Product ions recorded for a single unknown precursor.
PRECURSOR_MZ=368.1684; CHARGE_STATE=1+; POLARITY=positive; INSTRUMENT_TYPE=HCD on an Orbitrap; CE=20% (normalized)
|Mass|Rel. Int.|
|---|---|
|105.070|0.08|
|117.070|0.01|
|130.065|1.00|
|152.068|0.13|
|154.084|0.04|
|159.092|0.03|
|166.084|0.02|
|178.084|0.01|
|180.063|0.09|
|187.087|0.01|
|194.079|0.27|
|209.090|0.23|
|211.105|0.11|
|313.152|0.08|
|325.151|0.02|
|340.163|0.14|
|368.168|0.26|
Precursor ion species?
[M+H]+
Empirical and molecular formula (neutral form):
C17H20F3N5O
Structural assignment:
Cc1ccc(Cc2nnn(CC(=O)N3CCCC(C(F)(F)F)C3)n2)cc1
